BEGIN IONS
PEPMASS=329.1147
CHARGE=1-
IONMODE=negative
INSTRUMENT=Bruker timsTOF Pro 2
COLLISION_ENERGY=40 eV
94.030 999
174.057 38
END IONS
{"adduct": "[M-H]-", "neutral_mass": "330.1216", "candidate_formulas": "C17H18N2O5 (+1.2 ppm), C20H23ClS (+3.3 ppm), C20H17F3O (-3.6 ppm), C17H18F4O2 (-7.0 ppm), C16H21F2O3P (+7.1 ppm); 64 CHNOPSFCl formulas within 10 ppm", "formula": "C17H18N2O5", "smiles": "O=C(O)C1CCCN(C(=O)c2ccc(Cn3ccccc3=O)o2)C1"}
